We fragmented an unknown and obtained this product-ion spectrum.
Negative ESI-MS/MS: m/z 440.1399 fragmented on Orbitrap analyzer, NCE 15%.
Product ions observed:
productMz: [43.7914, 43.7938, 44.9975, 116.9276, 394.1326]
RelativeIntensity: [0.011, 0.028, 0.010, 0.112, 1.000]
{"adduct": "[M+HCOO]-", "formula": "C20H21N5O2S", "groups": "amide; benzene ring; pyridine; piperidine; thiazole", "smiles": "O=C(CNC(=O)c1ccccc1)NC1CCN(c2nc3cccnc3s2)CC1"}
